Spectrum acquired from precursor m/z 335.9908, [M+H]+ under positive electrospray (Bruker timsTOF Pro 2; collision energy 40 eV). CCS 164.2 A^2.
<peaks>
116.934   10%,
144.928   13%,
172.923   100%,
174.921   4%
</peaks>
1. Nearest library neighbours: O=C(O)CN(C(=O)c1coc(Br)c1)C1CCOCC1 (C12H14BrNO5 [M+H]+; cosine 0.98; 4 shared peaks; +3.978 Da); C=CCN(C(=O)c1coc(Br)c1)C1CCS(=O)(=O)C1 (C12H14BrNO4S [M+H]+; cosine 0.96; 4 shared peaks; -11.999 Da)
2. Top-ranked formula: C11H14BrNO4S
3. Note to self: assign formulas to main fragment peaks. 172.923 C5H2BrO2+; 144.928 C4H2BrO+; 116.934 C3H2Br+
4. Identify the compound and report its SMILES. CC1CCN(C(=O)c2coc(Br)c2)CCS1(=O)=O
5. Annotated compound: 4-(5-bromofuran-3-carbonyl)-7-methyl-1lambda6,4-thiazepane-1,1-dione
